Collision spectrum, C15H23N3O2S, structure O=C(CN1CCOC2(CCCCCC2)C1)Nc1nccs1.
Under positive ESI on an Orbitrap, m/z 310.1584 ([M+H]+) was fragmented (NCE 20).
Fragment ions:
strong (>30%): 310.1587 [C15H24N3O2S+]
medium (5-30%): 210.1490 [C12H20NO2+] 209.1109 202.0646 [C7H12N3O2S+] 184.0540 [C7H10N3OS+] 182.1541 [C11H20NO+] 101.0167 [C3H5N2S+]
weak (<5%): 156.0225 [C5H6N3OS+]
